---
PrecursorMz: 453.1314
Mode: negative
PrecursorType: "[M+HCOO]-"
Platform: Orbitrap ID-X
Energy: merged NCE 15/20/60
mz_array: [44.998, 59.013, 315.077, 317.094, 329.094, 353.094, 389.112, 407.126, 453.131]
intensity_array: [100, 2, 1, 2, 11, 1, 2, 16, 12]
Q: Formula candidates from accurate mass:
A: C21H25ClO6 (-1.9 ppm), C12H27ClFN4O6P (-2.2 ppm), C13H30FN2O5PS2 (+3.5 ppm), C11H19F2N10O3P (-3.7 ppm), C12H26F2N4O5S2 (+4.7 ppm); 98 CHNOPSFCl formulas within 5 ppm
Q: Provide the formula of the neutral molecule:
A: C21H25ClO6
Q: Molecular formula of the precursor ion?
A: C22H26ClO8-
Q: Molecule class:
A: Carbohydrates and carbohydrate conjugates
Q: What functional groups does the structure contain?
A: alcohol, benzene ring, aryl chloride
Q: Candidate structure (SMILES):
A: CCOc1ccc(Cc2cc(C3OC(CO)C(O)C(O)C3O)ccc2Cl)cc1
Q: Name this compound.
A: Dapagliflozin
